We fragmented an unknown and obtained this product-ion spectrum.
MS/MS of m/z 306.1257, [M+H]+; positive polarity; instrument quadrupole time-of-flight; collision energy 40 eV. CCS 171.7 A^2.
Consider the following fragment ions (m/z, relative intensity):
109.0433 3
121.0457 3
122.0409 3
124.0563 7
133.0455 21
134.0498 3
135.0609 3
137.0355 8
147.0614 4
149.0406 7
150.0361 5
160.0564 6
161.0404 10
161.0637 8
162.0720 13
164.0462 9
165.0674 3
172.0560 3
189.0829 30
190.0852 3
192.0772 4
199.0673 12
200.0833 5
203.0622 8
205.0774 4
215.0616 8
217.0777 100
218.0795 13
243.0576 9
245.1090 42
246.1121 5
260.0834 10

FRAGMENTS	245.1090 C14H14FN2O+, 217.0777 C12H10FN2O+, 189.0829 C11H10FN2+, 162.0720 C10H9FN+, 133.0455 C9H6F+
FORMULA	C15H16FN3O3
RDBE	9
SMILES	O=C1NC2=C(C(=O)N(CCCO)C2)C(c2cccc(F)c2)N1
